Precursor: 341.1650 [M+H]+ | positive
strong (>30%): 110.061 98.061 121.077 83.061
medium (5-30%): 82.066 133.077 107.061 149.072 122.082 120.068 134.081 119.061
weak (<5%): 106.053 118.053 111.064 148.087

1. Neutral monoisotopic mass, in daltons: 340.1569
2. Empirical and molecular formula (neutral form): C15H24N4O3S
3. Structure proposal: CN1C(=O)CC(CNS(=O)(=O)CCC2CC2)C1c1nccn1C
4. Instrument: Bruker timsTOF Pro 2
5. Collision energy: 60 eV
6. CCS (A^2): 180.6
